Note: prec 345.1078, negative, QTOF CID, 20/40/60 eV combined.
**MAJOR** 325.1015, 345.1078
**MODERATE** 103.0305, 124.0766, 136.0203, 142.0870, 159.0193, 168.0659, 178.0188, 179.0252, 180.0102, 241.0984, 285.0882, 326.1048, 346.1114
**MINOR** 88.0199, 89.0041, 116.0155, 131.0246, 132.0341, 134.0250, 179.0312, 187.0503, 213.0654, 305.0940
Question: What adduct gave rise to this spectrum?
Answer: [M-H]-
Question: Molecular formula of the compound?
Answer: C15H17F3N2O4
Question: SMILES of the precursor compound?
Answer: O=C(NC1CCC(C(=O)O)CC1)c1ncccc1OCC(F)(F)F
